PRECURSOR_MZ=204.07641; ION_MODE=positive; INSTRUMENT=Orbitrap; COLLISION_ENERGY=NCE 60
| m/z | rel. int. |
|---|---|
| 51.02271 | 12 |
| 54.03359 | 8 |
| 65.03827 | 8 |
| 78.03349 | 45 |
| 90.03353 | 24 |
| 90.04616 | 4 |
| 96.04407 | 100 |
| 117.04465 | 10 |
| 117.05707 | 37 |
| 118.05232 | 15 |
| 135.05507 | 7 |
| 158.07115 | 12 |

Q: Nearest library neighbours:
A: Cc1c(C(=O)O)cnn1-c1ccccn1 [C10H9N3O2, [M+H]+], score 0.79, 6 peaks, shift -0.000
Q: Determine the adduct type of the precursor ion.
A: [M+H]+
Q: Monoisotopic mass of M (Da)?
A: 203.0695
Q: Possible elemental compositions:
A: C10H9N3O2 (-1.7 ppm), C5H10ClN7 (+2.5 ppm), C5H9F4N3O (+4.7 ppm); 4 CHNOPSFCl formulas within 5 ppm
Q: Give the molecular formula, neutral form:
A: C10H9N3O2
Q: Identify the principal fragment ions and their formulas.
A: 158.07115 C9H8N3+; 78.03349 C5H4N+
Q: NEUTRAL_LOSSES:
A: CH2O2 (formic acid (or H2O + CO)) to 158.07115
Q: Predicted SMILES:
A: Cc1cc(C(=O)O)nn1-c1ccccn1
